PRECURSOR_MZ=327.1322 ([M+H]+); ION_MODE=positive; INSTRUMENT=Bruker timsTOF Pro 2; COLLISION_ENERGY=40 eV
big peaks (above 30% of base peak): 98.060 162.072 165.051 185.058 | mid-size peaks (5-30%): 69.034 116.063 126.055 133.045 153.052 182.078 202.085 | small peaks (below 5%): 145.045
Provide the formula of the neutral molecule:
C16H17F3N2O2
What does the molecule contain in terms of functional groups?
amide, benzene ring, trifluoromethyl
Annotated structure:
C1(NC(=O)CNC(=O)C2CC2)CC1c1ccccc1C(F)(F)F
